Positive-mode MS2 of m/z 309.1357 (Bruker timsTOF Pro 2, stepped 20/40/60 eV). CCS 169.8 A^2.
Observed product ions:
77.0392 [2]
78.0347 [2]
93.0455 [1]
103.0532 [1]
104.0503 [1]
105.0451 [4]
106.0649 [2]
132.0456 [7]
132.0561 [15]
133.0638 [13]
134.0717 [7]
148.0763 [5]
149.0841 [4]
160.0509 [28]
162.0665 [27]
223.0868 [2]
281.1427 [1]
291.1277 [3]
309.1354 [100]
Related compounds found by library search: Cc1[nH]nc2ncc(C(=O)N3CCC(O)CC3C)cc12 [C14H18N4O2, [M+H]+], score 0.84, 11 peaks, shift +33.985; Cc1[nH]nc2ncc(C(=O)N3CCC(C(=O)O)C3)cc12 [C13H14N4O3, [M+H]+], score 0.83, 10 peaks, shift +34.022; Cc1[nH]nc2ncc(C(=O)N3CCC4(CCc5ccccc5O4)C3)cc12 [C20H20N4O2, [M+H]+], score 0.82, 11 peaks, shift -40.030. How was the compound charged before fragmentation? [M+H]+. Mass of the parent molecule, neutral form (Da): 308.1273. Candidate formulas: C10H21F4N2O2P (+2.4 ppm), C13H24O6S (-3.0 ppm), C17H16N4O2 (+3.6 ppm); 35 CHNOPSFCl formulas within 10 ppm. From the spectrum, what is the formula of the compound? C17H16N4O2. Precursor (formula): C17H17N4O2+. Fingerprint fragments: 77.0392 = phenyl. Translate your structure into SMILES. Cc1[nH]nc2ncc(C(=O)N3CCCc4cccc(O)c43)cc12.
